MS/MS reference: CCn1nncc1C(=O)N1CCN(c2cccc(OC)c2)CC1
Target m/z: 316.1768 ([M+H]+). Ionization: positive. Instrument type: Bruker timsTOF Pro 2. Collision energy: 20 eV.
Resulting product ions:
96.0449 (7, C5H6NO+), 134.0604 (5, C8H8NO+), 150.0916 (4, C9H12NO+), 162.0916 (22, C10H12NO+), 190.1104 (6, C9H12N5+), 191.1179 (12, C11H15N2O+), 193.1337 (22, C11H17N2O+), 201.1026 (10, C12H13N2O+), 205.1339 (4), 215.1181 (10), 219.1135 (17, C12H15N2O2+), 241.1213 (5), 243.1130 (4), 270.1605 (8), 288.1714 (7), 316.1773 (100, C16H22N5O2+)
CCS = 182.4
